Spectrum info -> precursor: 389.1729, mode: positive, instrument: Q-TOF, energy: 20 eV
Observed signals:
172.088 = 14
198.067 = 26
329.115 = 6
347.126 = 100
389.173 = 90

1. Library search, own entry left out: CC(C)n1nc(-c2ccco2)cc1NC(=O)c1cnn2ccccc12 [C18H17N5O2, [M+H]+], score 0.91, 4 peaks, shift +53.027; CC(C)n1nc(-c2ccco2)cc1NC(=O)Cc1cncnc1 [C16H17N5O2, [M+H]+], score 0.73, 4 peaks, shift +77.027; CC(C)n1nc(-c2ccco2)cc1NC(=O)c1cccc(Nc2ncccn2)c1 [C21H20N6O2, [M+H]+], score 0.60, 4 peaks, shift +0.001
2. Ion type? [M+H]+
3. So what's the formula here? C21H20N6O2
4. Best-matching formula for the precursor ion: C21H21N6O2+
5. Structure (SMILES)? CC(C)n1nc(-c2ccco2)cc1NC(=O)c1ccc(Nc2ncccn2)cc1
